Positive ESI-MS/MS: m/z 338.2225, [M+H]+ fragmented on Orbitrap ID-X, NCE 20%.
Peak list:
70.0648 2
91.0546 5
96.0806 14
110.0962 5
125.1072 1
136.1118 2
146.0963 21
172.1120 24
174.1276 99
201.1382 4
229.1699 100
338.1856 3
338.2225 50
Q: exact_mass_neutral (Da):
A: 337.2154
Q: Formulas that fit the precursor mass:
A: C21H27N3O (-0.6 ppm), C11H25F2N9O (+0.6 ppm), C13H31N5O3S (+1.4 ppm), C13H29ClFN7 (-1.4 ppm), C18H28FN3O2 (-3.9 ppm); 7 CHNOPSFCl formulas within 5 ppm
Q: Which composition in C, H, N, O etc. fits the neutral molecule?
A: C21H27N3O
Q: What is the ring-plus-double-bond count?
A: 10
Q: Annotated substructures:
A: tertiary amine; benzene ring; pyridine; piperidine
Q: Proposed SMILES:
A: Cc1cc(OC2CN(C3CCN(Cc4ccccc4)CC3)C2)ccn1
